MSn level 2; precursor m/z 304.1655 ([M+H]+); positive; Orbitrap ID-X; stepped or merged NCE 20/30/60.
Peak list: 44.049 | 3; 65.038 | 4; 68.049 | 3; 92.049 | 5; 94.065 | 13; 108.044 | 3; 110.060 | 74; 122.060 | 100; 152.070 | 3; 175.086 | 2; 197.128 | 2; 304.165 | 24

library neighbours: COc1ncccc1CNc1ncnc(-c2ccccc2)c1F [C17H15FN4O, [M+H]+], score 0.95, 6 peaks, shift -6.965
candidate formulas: C16H21N3O3 (-0.2 ppm), C10H22N7O2P (+3.2 ppm), C13H22FN3O4 (-4.0 ppm); 12 CHNOPSFCl formulas within 5 ppm
formula: C16H21N3O3
fragments: 122.060 C7H8NO+; 110.060 C6H8NO+; 94.065 C6H8N+
groups: amide, methoxy, pyridine
name: 3-(3,5-DIMETHYL-1,2-OXAZOL-4-YL)-N-[(2-METHOXYPYRIDIN-3-YL)METHYL]-N-METHYLPROPANAMIDE
smiles: COc1ncccc1CN(C)C(=O)CCc1c(C)noc1C
